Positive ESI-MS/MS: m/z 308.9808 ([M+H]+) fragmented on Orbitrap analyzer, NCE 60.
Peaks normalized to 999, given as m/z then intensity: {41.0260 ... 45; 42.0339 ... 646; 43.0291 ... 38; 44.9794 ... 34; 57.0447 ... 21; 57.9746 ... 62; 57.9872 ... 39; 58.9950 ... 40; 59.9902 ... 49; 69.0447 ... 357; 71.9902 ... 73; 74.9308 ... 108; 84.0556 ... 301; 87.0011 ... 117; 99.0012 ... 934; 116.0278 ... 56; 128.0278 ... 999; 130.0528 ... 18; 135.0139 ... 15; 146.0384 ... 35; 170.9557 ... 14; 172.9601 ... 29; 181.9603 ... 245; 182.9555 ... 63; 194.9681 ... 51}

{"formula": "C11H9BrN4S", "smiles": "Cc1nnc2n1N=C(c1ccc(Br)cc1)CS2"}
